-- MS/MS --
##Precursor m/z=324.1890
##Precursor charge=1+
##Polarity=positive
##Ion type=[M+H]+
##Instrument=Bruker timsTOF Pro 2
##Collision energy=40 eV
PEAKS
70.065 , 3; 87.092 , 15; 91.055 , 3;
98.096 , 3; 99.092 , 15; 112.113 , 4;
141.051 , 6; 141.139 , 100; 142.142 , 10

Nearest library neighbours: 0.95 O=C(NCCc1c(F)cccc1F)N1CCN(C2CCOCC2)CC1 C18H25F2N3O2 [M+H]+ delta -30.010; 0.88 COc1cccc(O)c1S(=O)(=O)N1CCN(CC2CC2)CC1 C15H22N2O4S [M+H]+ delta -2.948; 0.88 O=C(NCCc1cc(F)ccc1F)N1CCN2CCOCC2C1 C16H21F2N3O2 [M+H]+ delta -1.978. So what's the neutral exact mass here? 323.1809. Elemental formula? C17H23F2N3O. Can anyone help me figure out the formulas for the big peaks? 141.139 C8H17N2+, 141.051 C8H7F2+, 112.113 C7H14N+, 99.092 C5H11N2+, 87.092 C4H11N2+. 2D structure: O=C(NC(c1ccccc1)C(F)F)N1CCN(C2CCC2)CC1. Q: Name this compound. 4-cyclobutyl-N-(2,2-difluoro-1-phenylethyl)piperazine-1-carboxamide.
